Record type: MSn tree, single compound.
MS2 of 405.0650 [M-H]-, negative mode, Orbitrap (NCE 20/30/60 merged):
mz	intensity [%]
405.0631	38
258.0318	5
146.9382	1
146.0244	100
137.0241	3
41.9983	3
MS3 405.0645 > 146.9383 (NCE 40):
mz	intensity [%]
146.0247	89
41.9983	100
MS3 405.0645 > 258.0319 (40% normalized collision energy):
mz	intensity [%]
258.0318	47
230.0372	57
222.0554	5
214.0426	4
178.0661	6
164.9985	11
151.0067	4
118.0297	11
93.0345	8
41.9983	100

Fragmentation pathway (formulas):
C22H14ClN2O4- -(C8H5NO2)-> C14H9ClNO2-
Question: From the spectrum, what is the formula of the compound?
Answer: C22H15ClN2O4
Question: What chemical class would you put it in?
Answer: Benzene and substituted derivatives / Anilides
Question: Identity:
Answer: CPPHA
Question: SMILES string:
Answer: O=C(Nc1ccc(Cl)cc1CN1C(=O)c2ccccc2C1=O)c1ccccc1O
